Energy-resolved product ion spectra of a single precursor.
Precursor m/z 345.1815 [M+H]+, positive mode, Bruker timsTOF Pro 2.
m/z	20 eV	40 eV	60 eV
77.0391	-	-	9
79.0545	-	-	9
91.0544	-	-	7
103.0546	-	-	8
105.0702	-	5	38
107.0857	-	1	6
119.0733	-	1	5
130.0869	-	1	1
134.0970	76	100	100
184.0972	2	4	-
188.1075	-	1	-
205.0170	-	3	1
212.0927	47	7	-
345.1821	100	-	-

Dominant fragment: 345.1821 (C19H25N2O4+) at low energy, 134.0970 (C9H12N+) at high energy.
Formula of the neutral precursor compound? C19H24N2O4
Structure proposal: Cc1cccc(N2CC(C(=O)N3CCC(C(=O)O)CC3)CC2=O)c1C
